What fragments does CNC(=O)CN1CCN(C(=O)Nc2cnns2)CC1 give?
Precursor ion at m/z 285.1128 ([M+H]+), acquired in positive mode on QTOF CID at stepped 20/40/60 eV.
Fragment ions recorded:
Minor (0-5%): 70.065 [C4H8N+]; 84.069 [C4H8N2+]; 85.970; 142.098 [C6H12N3O+]
Intermediate (5-30%): 71.990; 125.071 [C6H9N2O+]; 198.070; 226.076 [C8H12N5OS+]; 257.108; 285.114 [C10H17N6O2S+]
Dominant (30-100%): 99.092 [C5H11N2+]; 127.992 [C3H2N3OS+]; 156.114 [C7H14N3O+]; 158.129 [C7H16N3O+]; 184.109 [C8H14N3O2+]
CCS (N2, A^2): 168.9
